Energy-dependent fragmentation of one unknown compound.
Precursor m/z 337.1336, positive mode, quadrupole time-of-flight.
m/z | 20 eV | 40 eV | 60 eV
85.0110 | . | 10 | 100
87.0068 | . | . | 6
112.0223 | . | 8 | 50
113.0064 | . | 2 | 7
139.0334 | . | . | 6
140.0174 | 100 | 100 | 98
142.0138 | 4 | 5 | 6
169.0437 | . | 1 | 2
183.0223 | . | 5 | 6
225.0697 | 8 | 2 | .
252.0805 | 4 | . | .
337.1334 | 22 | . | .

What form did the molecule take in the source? [M+H]+. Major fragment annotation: 140.0174 C6H6NOS+, 112.0223 C5H6NS+. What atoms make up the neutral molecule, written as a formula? C15H20N4O3S. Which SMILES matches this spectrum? CCc1ncsc1C(=O)N1CCOCC1c1nnc(C(C)C)o1.
